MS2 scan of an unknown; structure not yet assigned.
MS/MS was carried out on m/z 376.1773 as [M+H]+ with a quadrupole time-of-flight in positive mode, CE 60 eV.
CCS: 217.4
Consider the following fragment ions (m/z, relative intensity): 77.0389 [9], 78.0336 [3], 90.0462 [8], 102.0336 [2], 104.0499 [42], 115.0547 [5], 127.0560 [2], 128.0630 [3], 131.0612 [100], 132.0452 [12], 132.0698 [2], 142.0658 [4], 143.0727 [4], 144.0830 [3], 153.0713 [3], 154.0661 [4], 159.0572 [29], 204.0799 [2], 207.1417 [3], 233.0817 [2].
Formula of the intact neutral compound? C21H21N5O2. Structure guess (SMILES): Cc1cc(C(=O)N2CC3(CCOCC3)c3ccccc32)ccc1-n1cnnn1. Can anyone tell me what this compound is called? 1-[3-methyl-4-(1H-1,2,3,4-tetrazol-1-yl)benzoyl]-1,2-dihydrospiro[indole-3,4'-oxane].
